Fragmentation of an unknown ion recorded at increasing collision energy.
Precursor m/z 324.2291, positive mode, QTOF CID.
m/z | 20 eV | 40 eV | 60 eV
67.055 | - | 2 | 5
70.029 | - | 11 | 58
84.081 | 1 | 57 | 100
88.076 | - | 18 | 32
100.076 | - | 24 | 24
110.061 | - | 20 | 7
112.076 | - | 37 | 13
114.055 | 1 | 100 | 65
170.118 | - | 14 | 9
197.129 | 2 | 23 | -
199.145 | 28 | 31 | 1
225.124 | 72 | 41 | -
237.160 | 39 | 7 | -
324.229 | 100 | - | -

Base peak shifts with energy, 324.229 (C17H30N3O3+) first, then 84.081 (C5H10N+) at the top of the ramp.
How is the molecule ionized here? [M+H]+. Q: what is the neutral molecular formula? C17H29N3O3. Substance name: N-(cyclopentylmethyl)-3-(morpholine-4-carbonyl)piperidine-1-carboxamide. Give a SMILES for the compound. O=C(NCC1CCCC1)N1CCCC(C(=O)N2CCOCC2)C1.
